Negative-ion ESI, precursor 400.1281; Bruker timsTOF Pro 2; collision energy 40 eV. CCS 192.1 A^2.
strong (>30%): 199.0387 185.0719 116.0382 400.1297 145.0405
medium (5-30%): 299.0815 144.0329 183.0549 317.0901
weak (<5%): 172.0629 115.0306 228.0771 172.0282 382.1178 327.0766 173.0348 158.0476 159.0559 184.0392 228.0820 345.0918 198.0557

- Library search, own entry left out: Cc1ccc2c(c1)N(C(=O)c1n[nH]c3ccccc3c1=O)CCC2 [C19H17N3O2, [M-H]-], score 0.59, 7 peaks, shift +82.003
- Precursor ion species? [M-H]-
- Proposed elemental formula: C21H18F3N3O2
- What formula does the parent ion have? C21H17F3N3O2-
- 2D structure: c12ccccc1[nH]nc(C(=O)N(C1CC1)C(C)c1cccc(C(F)(F)F)c1)c2=O
